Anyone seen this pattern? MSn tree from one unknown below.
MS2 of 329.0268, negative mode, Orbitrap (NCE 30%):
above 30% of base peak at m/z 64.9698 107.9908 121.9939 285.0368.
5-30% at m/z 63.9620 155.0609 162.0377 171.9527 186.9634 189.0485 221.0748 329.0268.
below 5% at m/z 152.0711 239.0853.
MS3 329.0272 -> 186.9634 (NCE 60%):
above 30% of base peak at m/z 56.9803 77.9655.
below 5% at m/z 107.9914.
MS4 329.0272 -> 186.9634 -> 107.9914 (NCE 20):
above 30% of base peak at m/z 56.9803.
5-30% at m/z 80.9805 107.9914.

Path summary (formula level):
C12H13N2O5S2- -(C7H10O3)-> C5H3N2O2S2- -(HNO2S)-> C5H2NS-
{"adduct": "[M-H]-", "formula": "C12H14N2O5S2", "smiles": "O=S(=O)(c1ccc(C#N)s1)N1CCC(OC)(C(=O)O)CC1"}
